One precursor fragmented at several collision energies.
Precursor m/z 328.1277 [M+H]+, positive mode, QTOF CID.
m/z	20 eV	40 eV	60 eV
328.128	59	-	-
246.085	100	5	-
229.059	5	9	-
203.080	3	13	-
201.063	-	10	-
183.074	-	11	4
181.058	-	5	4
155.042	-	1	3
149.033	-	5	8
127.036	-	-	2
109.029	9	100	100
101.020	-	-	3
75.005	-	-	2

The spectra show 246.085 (C10H11F3N3O+) as the strongest signal at low energy, with 109.029 (C6H5O2+) taking its place at high energy.
fragments	246.085 C10H11F3N3O+; 203.080 C9H10F3N2+; 109.029 C6H5O2+
formula	C15H16F3N3O2
smiles	Cc1ccc(C(=O)N2CCCC(c3cc(C(F)(F)F)[nH]n3)C2)o1
